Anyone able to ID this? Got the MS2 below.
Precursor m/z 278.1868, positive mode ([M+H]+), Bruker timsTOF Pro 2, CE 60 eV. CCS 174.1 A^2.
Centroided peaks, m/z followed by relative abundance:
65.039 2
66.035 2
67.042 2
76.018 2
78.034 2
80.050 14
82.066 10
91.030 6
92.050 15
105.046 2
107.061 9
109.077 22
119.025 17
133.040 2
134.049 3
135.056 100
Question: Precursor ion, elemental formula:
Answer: C15H24N3O2+
Question: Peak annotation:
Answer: 135.056 C7H7N2O+; 119.025 C6H3N2O+; 109.077 C6H9N2+; 92.050 C6H6N+; 80.050 C5H6N+
Question: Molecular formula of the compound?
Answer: C15H23N3O2
Question: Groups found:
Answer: urea; pyridine
Question: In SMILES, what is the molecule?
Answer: Cc1ccc(NC(=O)NCC2CCOC2C(C)C)cn1
